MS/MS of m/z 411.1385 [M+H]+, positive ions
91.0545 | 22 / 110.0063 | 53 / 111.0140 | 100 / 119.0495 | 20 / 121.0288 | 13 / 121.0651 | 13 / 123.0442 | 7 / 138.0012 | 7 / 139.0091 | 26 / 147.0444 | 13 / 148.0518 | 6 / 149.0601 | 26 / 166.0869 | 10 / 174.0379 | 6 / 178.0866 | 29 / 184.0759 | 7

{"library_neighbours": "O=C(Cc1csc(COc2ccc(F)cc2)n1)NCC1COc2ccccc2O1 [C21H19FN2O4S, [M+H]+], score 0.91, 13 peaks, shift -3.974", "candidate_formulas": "C20H27O5PS (-1.1 ppm), C27H19FO3 (-1.5 ppm), C15H27F4O4PS (+2.1 ppm), C12H26ClF3N6S2 (+2.7 ppm), C22H22N2O4S (+2.9 ppm); 203 CHNOPSFCl formulas within 10 ppm", "formula": "C22H22N2O4S", "smiles": "Cc1ccc(OCc2nc(CC(=O)NCC3COc4ccccc4O3)cs2)cc1", "instrument": "Bruker timsTOF Pro 2", "collision_energy": "60 eV", "ccs": "194.2"}
